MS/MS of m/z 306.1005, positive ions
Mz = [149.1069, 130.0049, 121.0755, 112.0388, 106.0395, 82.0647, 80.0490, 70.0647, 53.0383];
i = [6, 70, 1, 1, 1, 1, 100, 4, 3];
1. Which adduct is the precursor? [M+H]+
2. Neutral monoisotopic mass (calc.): 305.0931
3. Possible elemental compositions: C12H19NO6S (-0.3 ppm), C15H16ClN3O2 (+0.4 ppm), C10H13F2N5O4 (-1.1 ppm), C12H20Cl2F3N (+2.4 ppm), C7H14F3N5O5 (-4.8 ppm); 22 CHNOPSFCl formulas within 5 ppm
4. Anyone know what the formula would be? C15H16ClN3O2
5. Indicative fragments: 70.0647 = pyrrolinium (proline/pyrrolidine immonium)
6. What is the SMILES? O=C(Cn1cccc1)N1CCC(Oc2ccncc2Cl)C1
7. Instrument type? Orbitrap ID-X
8. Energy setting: NCE 60%
